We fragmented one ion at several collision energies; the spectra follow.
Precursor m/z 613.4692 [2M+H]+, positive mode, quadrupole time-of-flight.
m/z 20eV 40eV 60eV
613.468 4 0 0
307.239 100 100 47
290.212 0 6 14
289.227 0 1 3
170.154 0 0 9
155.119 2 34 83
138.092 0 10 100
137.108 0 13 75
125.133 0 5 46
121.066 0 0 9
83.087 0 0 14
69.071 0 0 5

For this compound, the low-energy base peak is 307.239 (C18H31N2O2+) and the high-energy base peak is 138.092 (C8H12NO+).
Key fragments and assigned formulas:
307.239 C18H31N2O2+; 290.212 C18H28NO2+; 155.119 C8H15N2O+; 138.092 C8H12NO+; 137.108 C8H13N2+; 125.133 C9H17+; 83.087 C6H11+
From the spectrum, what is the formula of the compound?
C18H30N2O2
Which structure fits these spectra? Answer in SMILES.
CC1CC(C(=O)NC2CCC(=O)NC2C2CC2)CC(C)(C)C1
